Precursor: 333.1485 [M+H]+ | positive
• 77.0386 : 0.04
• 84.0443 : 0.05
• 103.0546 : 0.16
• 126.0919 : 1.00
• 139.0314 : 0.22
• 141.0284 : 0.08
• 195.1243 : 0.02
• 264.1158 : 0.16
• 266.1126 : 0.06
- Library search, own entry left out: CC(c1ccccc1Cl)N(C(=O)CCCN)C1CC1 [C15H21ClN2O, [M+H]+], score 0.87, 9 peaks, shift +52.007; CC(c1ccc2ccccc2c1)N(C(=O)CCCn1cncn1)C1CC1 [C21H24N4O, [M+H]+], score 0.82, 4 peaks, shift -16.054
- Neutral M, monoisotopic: 332.1404
- Formula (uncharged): C17H21ClN4O
- Assign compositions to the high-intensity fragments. 264.1158 C15H19ClNO+; 139.0314 C8H8Cl+; 126.0919 C7H12NO+; 103.0546 C8H7+; 84.0443 C4H6NO+; 77.0386 C6H5+
- Substructures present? amide, benzene ring, aryl chloride
- Structure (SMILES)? CC(c1ccc(Cl)cc1)N(C(=O)CCCn1cncn1)C1CC1
- Name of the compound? N-[1-(4-chlorophenyl)ethyl]-N-cyclopropyl-4-(1H-1,2,4-triazol-1-yl)butanamide
- Instrument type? Bruker timsTOF Pro 2
- Energy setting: stepped 20/40/60 eV
- Collision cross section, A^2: 169.3
